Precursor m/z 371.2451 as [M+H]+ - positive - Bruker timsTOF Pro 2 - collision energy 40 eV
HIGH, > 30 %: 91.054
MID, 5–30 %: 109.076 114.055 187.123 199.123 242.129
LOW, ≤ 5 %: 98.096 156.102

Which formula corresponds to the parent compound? C21H30N4O2
Substructures: methoxy, urea, benzene ring, piperidine, pyrazole
SMILES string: COC1CCN(C(=O)NCc2c(C)nn(Cc3ccccc3)c2C)C(C)C1
